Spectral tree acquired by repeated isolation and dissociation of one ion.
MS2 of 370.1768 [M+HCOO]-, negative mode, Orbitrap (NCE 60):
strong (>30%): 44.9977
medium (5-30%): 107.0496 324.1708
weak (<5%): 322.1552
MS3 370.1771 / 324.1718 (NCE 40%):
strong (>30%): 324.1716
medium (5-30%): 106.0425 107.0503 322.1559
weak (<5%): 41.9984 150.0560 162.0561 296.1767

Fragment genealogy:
C20H24N3O4-, minus CH2O2 gives C19H22N3O2-
1. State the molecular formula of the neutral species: C19H23N3O2
2. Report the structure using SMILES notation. Cc1ccc(O)cc1C(=O)N1CCCC2c3ncn(C)c3CCC21
